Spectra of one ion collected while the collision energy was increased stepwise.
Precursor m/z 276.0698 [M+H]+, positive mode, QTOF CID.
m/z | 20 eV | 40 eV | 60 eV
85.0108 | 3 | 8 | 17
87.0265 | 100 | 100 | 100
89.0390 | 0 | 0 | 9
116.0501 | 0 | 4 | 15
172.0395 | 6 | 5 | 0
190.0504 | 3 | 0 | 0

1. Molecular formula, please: C14H13NO3S
2. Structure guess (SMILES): O=C(OC1CCSC1)c1coc(-c2ccccc2)n1
3. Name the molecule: thiolan-3-yl 2-phenyl-1,3-oxazole-4-carboxylate
